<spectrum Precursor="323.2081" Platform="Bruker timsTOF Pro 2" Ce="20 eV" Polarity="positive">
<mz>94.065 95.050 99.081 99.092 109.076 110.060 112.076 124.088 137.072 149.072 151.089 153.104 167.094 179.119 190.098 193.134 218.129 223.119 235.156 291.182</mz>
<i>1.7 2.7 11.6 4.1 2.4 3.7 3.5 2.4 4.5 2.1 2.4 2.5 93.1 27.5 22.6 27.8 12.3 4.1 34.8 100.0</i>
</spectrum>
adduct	[M+H]+
formula	C16H26N4O3
name	2-cyclopropyl-1-{4-[(5-ethyl-1,2,4-oxadiazol-3-yl)methyl]piperazin-1-yl}-2-methoxypropan-1-one
smiles	CCc1nc(CN2CCN(C(=O)C(C)(OC)C3CC3)CC2)no1
